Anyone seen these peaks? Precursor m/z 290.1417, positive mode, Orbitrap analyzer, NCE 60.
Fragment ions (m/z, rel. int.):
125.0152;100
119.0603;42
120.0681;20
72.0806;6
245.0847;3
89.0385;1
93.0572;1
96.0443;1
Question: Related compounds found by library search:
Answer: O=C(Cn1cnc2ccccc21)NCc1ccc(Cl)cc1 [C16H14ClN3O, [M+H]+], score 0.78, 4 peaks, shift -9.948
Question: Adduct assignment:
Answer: [M+H]+
Question: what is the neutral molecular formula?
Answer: C16H20ClN3
Question: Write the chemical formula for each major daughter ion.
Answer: 245.0847 C14H14ClN2+, 125.0152 C7H6Cl+, 120.0681 C7H8N2+, 119.0603 C7H7N2+, 72.0806 C4H10N+
Question: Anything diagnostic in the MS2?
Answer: 125.0152 = chlorobenzyl
Question: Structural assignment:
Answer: CN(C)CCN(Cc1ccc(Cl)cc1)c1ccccn1
Question: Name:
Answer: Chloropyramine
